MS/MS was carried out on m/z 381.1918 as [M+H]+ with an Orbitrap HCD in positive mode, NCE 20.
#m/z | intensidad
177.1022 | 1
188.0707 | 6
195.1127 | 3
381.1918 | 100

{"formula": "C21H24N4O3", "smiles": "CC1(C)C(=O)Nc2cc(C(=O)NCc3cccc(N4CCOCC4)n3)ccc21"}
